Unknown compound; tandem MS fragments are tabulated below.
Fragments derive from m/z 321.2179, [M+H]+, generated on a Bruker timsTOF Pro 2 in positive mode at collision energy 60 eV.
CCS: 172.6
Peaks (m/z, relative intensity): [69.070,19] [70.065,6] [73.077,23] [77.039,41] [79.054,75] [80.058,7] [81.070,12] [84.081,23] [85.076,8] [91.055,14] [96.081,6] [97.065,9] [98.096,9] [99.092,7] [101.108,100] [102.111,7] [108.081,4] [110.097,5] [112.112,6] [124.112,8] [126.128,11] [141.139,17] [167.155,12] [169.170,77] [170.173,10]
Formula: C18H28N2O3
Smiles: O=C(O)C1(C(=O)N2CCCN(C3CCCC3)CC2)CC=CCC1
